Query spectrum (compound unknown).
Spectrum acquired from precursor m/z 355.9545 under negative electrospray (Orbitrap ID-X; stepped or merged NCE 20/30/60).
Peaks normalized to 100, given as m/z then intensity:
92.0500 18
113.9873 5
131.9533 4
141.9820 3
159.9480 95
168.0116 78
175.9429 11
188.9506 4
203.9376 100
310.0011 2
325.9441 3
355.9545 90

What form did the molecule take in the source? [M-H]-. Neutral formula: C14H9Cl2NO4S. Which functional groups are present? amide; phenol; benzene ring; aryl chloride. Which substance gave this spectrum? Dotinurad. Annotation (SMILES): O=C(c1cc(Cl)c(O)c(Cl)c1)N1CS(=O)(=O)c2ccccc21.
